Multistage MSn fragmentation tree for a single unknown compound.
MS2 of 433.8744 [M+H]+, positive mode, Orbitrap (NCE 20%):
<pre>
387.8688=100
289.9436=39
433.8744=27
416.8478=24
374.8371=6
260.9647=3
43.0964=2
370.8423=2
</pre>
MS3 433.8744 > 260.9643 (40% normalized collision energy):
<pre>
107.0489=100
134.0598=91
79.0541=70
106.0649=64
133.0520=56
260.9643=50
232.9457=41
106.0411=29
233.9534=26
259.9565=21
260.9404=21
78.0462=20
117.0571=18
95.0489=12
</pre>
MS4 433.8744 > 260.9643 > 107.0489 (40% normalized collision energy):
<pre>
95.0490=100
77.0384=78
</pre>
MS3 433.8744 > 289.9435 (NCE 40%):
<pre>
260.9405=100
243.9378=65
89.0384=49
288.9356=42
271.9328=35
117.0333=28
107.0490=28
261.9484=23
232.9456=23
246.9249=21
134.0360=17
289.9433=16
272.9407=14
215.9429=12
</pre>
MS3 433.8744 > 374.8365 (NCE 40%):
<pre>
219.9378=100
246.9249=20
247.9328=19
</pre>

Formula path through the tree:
C9H10I2NO3+ -(CH2IO2)-> C8H8INO+
C9H10I2NO3+ -(H3IN)-> C9H7IO3+
C9H10I2NO3+ -(C2H5NO)-> C7H5I2O2+
Q: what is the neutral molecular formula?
C9H9I2NO3
NP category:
Amino acids and Peptides; Small peptides
Chemical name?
3,5-Diiodo-L-tyrosine
Give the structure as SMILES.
NC(Cc1cc(I)c(O)c(I)c1)C(=O)O
Reported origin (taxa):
Homo sapiens
